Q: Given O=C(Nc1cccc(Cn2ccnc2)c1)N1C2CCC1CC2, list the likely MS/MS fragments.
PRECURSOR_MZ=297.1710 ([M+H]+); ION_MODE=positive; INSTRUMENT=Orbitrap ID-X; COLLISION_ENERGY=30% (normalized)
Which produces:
81.0698 [37]
96.0806 [94]
98.0963 [50]
108.0807 [21]
121.0885 [23]
132.0444 [276]
147.0552 [56]
149.0709 [62]
200.0819 [777]
212.1073 [26]
229.1337 [1000]
297.1713 [172]
